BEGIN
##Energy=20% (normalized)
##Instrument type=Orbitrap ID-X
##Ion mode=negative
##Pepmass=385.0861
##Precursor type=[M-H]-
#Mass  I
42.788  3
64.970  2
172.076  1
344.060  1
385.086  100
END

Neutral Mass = 386.0936
Formula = C19H18N2O5S
Precursor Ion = C19H17N2O5S-
Rdbe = 12
Name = N-[(2H-1,3-BENZODIOXOL-5-YL)METHYL]-4-(3,5-DIMETHYL-1,2-OXAZOL-4-YL)BENZENE-1-SULFONAMIDE
Smiles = Cc1noc(C)c1-c1ccc(S(=O)(=O)NCc2ccc3c(c2)OCO3)cc1
